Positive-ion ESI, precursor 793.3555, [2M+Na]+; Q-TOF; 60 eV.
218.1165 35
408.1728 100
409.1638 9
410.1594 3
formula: C21H27N3O2S
smiles: CCC(C)C(=O)N1CCCC(C(=O)N(C)c2ncc(-c3ccccc3)s2)C1
name: N-methyl-1-(2-methylbutanoyl)-N-(5-phenyl-1,3-thiazol-2-yl)piperidine-3-carboxamide
